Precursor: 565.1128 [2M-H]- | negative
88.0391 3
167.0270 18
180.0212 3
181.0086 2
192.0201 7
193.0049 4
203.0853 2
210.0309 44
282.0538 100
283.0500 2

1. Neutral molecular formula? C13H14ClNO4
2. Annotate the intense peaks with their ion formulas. 282.0538 C13H13ClNO4-, 210.0309 C10H9ClNO2-, 193.0049 C10H6ClO2-, 167.0270 C9H8ClO-
3. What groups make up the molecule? carboxylic acid, amide, benzene ring, aryl chloride
4. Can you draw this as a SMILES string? O=C(O)CCNC(=O)C1COc2ccc(Cl)cc2C1
5. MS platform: Bruker timsTOF Pro 2
6. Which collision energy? 20/40/60 eV combined
7. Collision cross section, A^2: 226.4
